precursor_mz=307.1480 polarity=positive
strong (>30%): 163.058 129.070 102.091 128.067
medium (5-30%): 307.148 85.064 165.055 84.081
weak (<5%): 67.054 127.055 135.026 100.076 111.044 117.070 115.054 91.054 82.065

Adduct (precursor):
[M+H]+
What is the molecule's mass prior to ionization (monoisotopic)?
306.1402
Candidate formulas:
C16H22N2O2S (+1.7 ppm), C17H23O3P (+7.3 ppm), C7H21F2N6O3P (+8.6 ppm), C16H19FN2O3 (+9.0 ppm); 33 CHNOPSFCl formulas within 10 ppm
What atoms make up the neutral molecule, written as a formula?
C16H22N2O2S
Groups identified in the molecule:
alcohol; urea; thioether; benzene ring; pyrrolidine
Give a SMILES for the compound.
O=C(NCC1SCCc2ccccc21)N1CCCC1CO
Instrument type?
Bruker timsTOF Pro 2
CE:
20/40/60 eV combined
CCS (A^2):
172.0
